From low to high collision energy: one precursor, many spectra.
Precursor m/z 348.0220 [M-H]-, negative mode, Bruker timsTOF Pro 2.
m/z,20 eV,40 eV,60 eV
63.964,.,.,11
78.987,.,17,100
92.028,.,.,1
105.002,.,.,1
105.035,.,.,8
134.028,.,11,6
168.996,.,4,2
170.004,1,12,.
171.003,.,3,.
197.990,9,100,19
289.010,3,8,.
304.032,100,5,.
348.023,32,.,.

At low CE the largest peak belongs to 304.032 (C11H14NO5S2-); by high CE, 78.987 (CH3O2S-) is largest.
FORMULA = C12H15NO7S2
SMILES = COc1cc(C(=O)O)ccc1S(=O)(=O)N1CCS(=O)(=O)CC1
